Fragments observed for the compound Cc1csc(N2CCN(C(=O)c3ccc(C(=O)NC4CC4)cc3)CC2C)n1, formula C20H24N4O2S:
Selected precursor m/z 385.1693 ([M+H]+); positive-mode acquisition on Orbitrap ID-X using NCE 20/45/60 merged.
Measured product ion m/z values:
peak 56.0493 / 6, peak 104.0254 / 28, peak 105.0332 / 3, peak 105.0696 / 4, peak 115.0539 / 13, peak 117.0570 / 5, peak 132.0203 / 13, peak 132.0805 / 6, peak 133.0645 / 10, peak 136.0153 / 5, peak 141.0479 / 3, peak 143.0489 / 3, peak 145.0520 / 7, peak 160.0754 / 48, peak 188.0705 / 100, peak 271.1444 / 4, peak 328.1116 / 6, peak 385.1692 / 48
